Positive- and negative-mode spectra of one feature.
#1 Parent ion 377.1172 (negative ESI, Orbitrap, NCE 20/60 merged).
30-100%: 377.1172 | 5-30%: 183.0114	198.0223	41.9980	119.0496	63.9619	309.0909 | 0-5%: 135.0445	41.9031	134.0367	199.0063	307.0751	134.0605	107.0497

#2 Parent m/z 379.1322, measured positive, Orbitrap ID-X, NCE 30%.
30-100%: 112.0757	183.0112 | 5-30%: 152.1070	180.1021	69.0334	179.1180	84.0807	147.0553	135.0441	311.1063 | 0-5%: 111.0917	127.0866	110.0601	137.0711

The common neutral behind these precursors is 378.1245 from 377.1172 as [M-H]-; 378.1249 from 379.1322 as [M+H]+.
formula: C18H22N2O5S
fragments: from the [M-H]- precursor, 198.0223 C8H8NO3S-; 183.0114 C8H7O3S-; 119.0496 C8H7O-; 63.9619 O2S-; 41.9980 CNO-
smiles: O=C(NS(=O)(=O)c1ccc2c(c1)CCO2)C1CCN(C(=O)C2CC2)CC1
